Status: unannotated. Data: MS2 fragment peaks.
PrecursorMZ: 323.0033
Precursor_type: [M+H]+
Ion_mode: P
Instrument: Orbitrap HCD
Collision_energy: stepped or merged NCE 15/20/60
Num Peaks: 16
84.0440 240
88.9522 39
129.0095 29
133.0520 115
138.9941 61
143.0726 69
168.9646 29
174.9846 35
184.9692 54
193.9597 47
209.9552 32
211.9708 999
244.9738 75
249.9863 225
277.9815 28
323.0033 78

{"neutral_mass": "321.9953", "precursor_ion": "C13H12BrN2O3+", "fragments": "249.9863 C11H9BrNO+; 211.9708 C8H7BrNO+; 84.0440 C4H6NO+", "formula": "C13H11BrN2O3", "rdbe": "9", "groups": "lactam, imide, benzene ring, aryl bromide", "smiles": "c12c(Br)cccc1C(=O)N(C1CCC(=O)NC1=O)C2"}
